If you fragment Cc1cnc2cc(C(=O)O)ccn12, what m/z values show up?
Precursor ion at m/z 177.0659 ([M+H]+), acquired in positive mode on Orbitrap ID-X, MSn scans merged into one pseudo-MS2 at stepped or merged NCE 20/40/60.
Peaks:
78.0337 | 0.05
86.0032 | 0.06
96.0442 | 0.13
118.0524 | 0.06 [C7H6N2+]
131.0602 | 0.26 [C8H7N2+]
133.0758 | 0.11 [C8H9N2+]
177.0659 | 1.00 [C9H9N2O2+]
